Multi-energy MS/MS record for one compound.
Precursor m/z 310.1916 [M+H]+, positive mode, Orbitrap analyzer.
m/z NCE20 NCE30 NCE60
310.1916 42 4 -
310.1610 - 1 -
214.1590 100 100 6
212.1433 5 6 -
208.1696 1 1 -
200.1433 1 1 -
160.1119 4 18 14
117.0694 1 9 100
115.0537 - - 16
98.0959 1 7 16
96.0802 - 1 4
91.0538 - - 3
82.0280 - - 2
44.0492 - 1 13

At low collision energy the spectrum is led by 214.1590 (C15H20N+); at high energy, 117.0694 (C9H9+) takes over.
Question: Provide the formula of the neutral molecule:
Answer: C19H23N3O
Question: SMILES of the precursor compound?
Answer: C1C(COc2ncccn2)CCCN1C1Cc2ccccc2C1
